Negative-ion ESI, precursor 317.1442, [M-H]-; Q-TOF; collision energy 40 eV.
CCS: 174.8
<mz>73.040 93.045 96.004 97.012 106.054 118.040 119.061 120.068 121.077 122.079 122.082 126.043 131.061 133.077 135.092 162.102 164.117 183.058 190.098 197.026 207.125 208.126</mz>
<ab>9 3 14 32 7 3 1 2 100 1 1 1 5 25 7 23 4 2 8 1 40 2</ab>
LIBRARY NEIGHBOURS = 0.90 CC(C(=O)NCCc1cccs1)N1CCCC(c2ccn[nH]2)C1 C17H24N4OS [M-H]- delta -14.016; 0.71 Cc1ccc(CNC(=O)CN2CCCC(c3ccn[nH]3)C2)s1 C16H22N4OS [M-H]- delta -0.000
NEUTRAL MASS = 318.1514
FORMULA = C16H22N4OS
PRECURSOR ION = C16H21N4OS-
FRAGMENTS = 207.125 C10H15N4O-, 190.098 C10H12N3O-, 162.102 C9H12N3-, 133.077 C8H9N2-, 121.077 C7H9N2-, 97.012 C5H5S-, 96.004 C5H4S-, 73.040 C2H5N2O-
SMILES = O=C(CN1CCCC(c2ccn[nH]2)C1)NCCc1cccs1
